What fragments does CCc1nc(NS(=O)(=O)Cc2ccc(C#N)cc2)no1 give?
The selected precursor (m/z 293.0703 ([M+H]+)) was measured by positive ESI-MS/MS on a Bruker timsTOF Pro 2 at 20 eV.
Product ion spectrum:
strong (>30%): 116.049 [C8H6N+] 131.061 229.109
medium (5-30%): 126.067 160.018 173.082 200.080
weak (<5%): 89.039 [C7H5+] 156.056
Collision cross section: 158.1
